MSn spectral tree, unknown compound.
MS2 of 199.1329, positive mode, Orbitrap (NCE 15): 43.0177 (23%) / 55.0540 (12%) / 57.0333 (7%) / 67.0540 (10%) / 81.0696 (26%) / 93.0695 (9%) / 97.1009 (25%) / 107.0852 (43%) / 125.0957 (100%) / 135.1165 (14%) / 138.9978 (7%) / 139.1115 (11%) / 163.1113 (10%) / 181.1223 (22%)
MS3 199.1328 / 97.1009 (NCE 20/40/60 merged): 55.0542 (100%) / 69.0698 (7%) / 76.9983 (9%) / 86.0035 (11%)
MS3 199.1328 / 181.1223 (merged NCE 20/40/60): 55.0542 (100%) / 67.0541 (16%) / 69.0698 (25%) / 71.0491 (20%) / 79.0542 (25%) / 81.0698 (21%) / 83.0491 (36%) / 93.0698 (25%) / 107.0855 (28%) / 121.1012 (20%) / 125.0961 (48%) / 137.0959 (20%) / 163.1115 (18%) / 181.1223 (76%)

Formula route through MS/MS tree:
C11H19O3+, minus C4H6O3 gives C7H13+
C11H19O3+, minus H2O gives C11H17O2+
- What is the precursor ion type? [M+H-H2O]+
- Which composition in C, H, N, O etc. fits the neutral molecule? C11H20O4
- Ontology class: Organoheterocyclic compounds > Oxolanes
- Suggested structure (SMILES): C(C)C(O)CC1CCC(C(C)C(=O)O)O1
- Name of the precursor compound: Homononactinic acid
